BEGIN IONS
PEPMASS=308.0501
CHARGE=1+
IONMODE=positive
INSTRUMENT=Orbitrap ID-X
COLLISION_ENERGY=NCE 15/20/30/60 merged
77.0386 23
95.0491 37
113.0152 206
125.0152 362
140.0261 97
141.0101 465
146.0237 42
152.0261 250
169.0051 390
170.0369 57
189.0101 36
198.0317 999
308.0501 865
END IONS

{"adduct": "[M+H]+", "formula": "C15H14ClNO2S", "smiles": "O=C(O)C(c1ccccc1Cl)N1CCc2sccc2C1", "name": "clopidogrel carboxylic acid"}
